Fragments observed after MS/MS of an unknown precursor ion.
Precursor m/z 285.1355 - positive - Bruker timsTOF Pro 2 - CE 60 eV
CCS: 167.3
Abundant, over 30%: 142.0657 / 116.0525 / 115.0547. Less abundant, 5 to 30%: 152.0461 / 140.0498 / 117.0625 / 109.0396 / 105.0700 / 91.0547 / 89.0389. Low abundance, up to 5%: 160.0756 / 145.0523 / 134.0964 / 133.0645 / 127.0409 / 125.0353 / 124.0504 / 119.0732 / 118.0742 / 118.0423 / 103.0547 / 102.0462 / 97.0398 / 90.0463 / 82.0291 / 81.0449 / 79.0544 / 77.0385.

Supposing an [M+H]+ ion, M works out to 285.1355 - 1.0073 = 284.1282 Da.
26 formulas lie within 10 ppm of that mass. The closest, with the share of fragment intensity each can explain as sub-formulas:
C15H16N4O2 +3.2 ppm, 82%
C8H13FN10O +8.6 ppm, 78%
C12H20N4O2S -8.7 ppm, 68%
Final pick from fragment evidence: C15H16N4O2, at +3.2 ppm, RDBE 10.
Main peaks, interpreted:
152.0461 C6H6N3O2+, loss of C9H11N
142.0657 C10H8N+, loss of C5H9N3O2
140.0498 C10H6N+, loss of C5H11N3O2
115.0547 C9H7+, loss of C6H10N4O2
109.0396 C5H5N2O+, loss of C10H12N2O
105.0700 C8H9+, loss of C7H8N4O2
97.0398 C4H5N2O+, loss of C11H12N2O
91.0547 C7H7+, loss of C8H10N4O2; benzyl/tropylium
89.0389 C7H5+, loss of C8H12N4O2
Spectrum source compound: Cn1ccnc(NC(=O)N2CCc3ccccc3C2)c1=O, C15H16N4O2.
